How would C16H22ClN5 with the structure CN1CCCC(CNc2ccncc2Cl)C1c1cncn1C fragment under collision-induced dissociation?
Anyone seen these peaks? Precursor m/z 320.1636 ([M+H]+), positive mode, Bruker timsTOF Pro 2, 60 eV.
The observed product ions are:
abundant (>30%): 141.0224 [C6H6ClN2+]
less abundant (5-30%): 78.0348 [C5H4N+], 83.0611 [C4H7N2+], 95.0614 [C5H7N2+], 98.0974 [C6H12N+], 105.0456, 109.0765 [C6H9N2+], 110.0974 [C7H12N+], 113.0038 [C5H4ClN+], 114.0113 [C5H5ClN+], 121.0771, 149.1084
low abundance (<5%): 94.0659 [C6H8N+], 107.0614, 111.9955 [C5H3ClN+], 123.0936 [C7H11N2+], 129.0222 [C5H6ClN2+], 133.0767 [C8H9N2+], 135.0932
CCS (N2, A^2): 172.2
